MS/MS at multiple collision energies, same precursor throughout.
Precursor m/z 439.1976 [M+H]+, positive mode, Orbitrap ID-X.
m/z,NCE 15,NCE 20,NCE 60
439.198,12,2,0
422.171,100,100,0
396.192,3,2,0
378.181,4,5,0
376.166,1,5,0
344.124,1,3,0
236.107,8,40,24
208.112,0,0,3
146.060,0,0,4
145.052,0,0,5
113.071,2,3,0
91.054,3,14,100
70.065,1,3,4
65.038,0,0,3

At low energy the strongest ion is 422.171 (C23H24N3O5+), but at high energy 91.054 (C7H7+) outgrows it.
Assign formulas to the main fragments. 422.171 C23H24N3O5+; 236.107 C16H14NO+; 91.054 C7H7+. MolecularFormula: C23H26N4O5. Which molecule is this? EiM08-11065. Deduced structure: NC(=O)NCCCC(NC(=O)Cn1ccc2cc(OCc3ccccc3)ccc21)C(=O)O.
